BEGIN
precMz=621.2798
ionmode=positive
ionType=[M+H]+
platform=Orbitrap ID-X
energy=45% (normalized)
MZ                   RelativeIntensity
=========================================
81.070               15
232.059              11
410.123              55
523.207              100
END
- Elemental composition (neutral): C33H35F3N6O3
- MS2 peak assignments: 523.207 C27H26F3N6O2+; 410.123 C21H15F3N5O+; 81.070 C6H9+
- Assigned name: IRAK inhibitor 4
- Deduced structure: CC(C)CCNC(=O)c1ccc2c(c1)nc(Nc1n[nH]c3ccc(-c4ccccc4OC(F)(F)F)cc13)n2C1CCC(O)CC1
